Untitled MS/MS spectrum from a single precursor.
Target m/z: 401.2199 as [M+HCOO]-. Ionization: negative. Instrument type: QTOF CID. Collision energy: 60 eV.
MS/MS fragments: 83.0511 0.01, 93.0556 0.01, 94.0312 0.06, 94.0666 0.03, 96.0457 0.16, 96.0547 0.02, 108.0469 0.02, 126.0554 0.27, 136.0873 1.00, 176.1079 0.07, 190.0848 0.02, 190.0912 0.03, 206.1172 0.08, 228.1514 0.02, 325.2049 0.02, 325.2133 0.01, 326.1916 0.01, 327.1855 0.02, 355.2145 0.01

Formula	C20H28N4O2
Groups	amide; aniline nitrogen; pyrrolidine; pyrimidine
Smiles	CCc1nc(C)cc(N2CCC3(NC(=O)C4C5COCC54)CCCC23)n1
